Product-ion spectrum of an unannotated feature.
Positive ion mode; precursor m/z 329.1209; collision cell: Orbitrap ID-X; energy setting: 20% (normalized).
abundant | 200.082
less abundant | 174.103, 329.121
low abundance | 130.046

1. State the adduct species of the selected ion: [M+H]+
2. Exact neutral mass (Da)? 328.1136
3. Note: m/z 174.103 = C10H12N3+
4. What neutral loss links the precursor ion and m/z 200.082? C6H5F2N
5. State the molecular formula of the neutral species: C17H14F2N4O
6. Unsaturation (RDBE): 12
7. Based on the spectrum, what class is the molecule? Azoles / Pyrazoles
8. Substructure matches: urea; benzene ring; pyrazole; aryl fluoride
9. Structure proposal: Cc1cc(NC(=O)Nc2ccc(F)c(F)c2)n(-c2ccccc2)n1
